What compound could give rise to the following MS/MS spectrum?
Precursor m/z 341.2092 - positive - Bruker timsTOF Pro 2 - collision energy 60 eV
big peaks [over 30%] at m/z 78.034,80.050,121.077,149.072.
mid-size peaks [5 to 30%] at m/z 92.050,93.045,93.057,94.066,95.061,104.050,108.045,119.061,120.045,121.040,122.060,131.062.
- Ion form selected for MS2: [M+H]+
- Monoisotopic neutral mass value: 340.2012
- Which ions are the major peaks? 149.072 C8H9N2O+; 121.077 C7H9N2+; 94.066 C6H8N+; 80.050 C5H6N+; 78.034 C5H4N+
- Name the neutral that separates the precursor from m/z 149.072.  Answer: C10H16N4
- What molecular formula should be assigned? C18H24N6O
- how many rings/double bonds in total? 10
- Compound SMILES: Cc1ccc(NC2CCN(C(=O)c3cccnc3N(C)C)CC2)nn1
